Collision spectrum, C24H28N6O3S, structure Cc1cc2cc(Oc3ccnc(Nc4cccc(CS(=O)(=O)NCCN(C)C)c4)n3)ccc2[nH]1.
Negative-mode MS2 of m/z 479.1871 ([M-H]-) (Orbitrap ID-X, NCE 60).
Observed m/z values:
63.962 ... 54 = O2S-
64.970 ... 100 = HO2S-
91.981 ... 52 = CH2NO2S-
94.981 ... 8
146.061 ... 22 = C9H8NO-
158.061 ... 27
